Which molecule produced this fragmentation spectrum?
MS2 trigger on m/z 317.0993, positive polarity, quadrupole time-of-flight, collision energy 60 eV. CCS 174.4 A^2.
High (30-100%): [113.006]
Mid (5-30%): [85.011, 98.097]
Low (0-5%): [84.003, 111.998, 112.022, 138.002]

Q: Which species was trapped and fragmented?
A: [M+H]+
Q: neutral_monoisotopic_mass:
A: 316.0915
Q: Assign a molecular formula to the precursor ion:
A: C13H21N2O3S2+
Q: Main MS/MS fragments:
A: 98.097 C6H12N+, 85.011 C4H5S+, 84.003 C4H4S+
Q: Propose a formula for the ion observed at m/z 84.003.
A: C4H4S+
Q: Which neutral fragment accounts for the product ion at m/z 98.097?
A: C7H9NO3S2
Q: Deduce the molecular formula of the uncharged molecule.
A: C13H20N2O3S2
Q: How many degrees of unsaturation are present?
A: 5
Q: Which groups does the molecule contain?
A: amide, secondary amine, piperidine, thiophene
Q: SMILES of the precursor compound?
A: CC1NCCCC1C(=O)NCc1ccc(S(C)(=O)=O)s1
